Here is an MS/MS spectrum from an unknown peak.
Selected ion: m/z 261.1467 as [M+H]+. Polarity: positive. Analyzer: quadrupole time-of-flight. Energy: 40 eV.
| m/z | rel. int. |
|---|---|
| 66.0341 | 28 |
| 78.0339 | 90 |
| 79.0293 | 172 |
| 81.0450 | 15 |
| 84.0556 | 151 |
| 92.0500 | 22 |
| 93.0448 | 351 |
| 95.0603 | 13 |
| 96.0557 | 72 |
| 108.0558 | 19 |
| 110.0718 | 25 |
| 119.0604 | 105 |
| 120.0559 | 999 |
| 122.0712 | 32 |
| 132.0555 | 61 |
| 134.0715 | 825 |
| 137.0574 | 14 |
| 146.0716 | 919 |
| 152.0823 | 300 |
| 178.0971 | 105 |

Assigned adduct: [M+H]+. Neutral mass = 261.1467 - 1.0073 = 260.1394 Da.
My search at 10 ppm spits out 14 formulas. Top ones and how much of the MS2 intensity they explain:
C14H19F3O +2.4 ppm, 59%
C12H16N6O +3.3 ppm, 100%
C16H20O3 -7.0 ppm, 81%
Annotation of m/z 93.0448 as C5H5N2+ requires C12H16N6O; C16H20O3 cannot supply it.
Assigned: C12H16N6O; ppm error +3.3; rings + double bonds 8.
Fragment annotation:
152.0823 C7H10N3O+, loss of C5H7N3
146.0716 C8H8N3+, loss of C4H9N3O
134.0715 C7H8N3+, loss of C5H9N3O
120.0559 C6H6N3+, loss of C6H11N3O
93.0448 C5H5N2+, loss of C7H12N4O
84.0556 C3H6N3+, loss of C9H11N3O
79.0293 C4H3N2+, loss of C8H14N4O
Proposed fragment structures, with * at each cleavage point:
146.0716 *C1CC(*)N(c2cnccn2)C1
84.0556 *c1nc(C)n[nH]1
79.0293 *c1cnccn1
Assigned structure COC1CC(c2nc(C)n[nH]2)N(c2cnccn2)C1; molecular formula C12H16N6O.
Configuration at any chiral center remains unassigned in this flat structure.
